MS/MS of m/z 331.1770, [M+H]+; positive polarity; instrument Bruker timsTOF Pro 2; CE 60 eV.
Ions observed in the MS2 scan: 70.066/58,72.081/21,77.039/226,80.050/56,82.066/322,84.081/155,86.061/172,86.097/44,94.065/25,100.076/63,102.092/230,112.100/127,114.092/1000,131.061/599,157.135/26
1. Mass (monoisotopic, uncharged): 330.1692
2. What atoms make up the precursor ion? C17H23N4O3+
3. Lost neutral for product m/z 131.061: C9H16N2O3
4. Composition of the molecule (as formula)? C17H22N4O3
5. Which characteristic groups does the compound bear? lactam; methoxy; tertiary amine; benzene ring
6. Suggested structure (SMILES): COCCN1CCCN(Cc2nc(-c3ccccc3)no2)CC1=O
7. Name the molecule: 1-(2-methoxyethyl)-4-[(3-phenyl-1,2,4-oxadiazol-5-yl)methyl]-1,4-diazepan-2-one
